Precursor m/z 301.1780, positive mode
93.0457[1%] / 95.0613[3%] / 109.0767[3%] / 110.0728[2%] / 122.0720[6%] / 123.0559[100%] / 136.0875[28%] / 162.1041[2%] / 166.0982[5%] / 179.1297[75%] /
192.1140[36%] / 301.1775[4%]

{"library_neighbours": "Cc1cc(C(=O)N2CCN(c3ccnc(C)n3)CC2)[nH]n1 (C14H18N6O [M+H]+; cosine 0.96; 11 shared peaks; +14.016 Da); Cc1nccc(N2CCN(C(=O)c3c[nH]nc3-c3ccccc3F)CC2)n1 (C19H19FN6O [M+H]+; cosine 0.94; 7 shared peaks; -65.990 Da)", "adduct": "[M+H]+", "neutral_mass": "300.1699", "candidate_formulas": "C15H20N6O (+2.9 ppm), C10H26FN4O3P (-6.4 ppm), C14H24N2O5 (+7.3 ppm); 22 CHNOPSFCl formulas within 10 ppm", "formula": "C15H20N6O", "fragments": "192.1140 C10H14N3O+; 179.1297 C9H15N4+; 166.0982 C8H12N3O+; 136.0875 C7H10N3+; 123.0559 C6H7N2O+; 122.0720 C6H8N3+; 95.0613 C5H7N2+", "smiles": "CCc1cc(C(=O)N2CCN(c3ccnc(C)n3)CC2)[nH]n1", "name": "4-[4-(3-ethyl-1H-pyrazole-5-carbonyl)piperazin-1-yl]-2-methylpyrimidine", "instrument": "Bruker timsTOF Pro 2", "collision_energy": "40 eV", "ccs": "178.9"}
